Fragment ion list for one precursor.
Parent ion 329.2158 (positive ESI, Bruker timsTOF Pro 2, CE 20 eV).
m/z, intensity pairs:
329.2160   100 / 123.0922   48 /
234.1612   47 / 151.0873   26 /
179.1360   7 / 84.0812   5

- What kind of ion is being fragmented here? [M+H]+
- Theoretical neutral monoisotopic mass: 328.2075
- What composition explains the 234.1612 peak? C13H20N3O+
- Provide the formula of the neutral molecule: C16H26F2N4O
- Functional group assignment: amide, tertiary amine, piperidine, pyrazole
- Assigned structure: Cc1n[nH]c(C)c1C(C)C(=O)N1CCC(N(C)CC(F)F)CC1
